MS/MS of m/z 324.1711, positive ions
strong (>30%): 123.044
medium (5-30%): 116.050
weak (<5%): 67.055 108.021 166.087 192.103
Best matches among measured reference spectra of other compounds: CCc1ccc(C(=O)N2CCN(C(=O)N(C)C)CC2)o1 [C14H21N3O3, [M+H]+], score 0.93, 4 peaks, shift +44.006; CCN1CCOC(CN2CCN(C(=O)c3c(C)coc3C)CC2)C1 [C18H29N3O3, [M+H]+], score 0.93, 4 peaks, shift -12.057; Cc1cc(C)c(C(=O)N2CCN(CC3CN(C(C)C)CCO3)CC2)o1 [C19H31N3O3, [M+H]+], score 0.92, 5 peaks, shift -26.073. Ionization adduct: [M+H]+. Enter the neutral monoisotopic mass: 323.1634. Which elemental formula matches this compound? C19H21N3O2. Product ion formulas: 123.044 C7H7O2+, 116.050 C8H6N+. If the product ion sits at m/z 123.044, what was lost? C12H15N3. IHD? 11. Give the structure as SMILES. CCc1ccc(C(=O)N2CCN(Cc3ccc(C#N)cc3)CC2)o1. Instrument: Bruker timsTOF Pro 2. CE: 40 eV. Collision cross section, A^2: 188.6.
